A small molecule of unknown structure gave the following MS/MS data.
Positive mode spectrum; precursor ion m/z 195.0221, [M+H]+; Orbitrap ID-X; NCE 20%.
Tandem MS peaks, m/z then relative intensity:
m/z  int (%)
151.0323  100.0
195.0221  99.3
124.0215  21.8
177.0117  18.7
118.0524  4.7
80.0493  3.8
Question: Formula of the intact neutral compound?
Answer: C8H6N2O2S
Question: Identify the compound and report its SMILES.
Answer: O=C(O)c1ccc(-c2ccn[nH]2)s1
